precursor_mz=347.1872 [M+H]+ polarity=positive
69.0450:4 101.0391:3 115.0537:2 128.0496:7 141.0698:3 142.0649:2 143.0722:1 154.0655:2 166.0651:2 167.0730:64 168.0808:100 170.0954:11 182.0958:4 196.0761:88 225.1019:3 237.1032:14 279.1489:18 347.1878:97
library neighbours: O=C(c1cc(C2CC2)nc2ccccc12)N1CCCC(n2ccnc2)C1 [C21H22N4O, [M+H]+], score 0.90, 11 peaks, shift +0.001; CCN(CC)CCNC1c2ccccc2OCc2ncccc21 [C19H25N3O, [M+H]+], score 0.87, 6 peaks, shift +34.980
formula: C21H22N4O
smiles: O=C(c1cc(C2CC2)nc2ccccc12)N1CCC(n2ccnc2)CC1
instrument: Bruker timsTOF Pro 2
collision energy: stepped 20/40/60 eV
ccs: 195.7
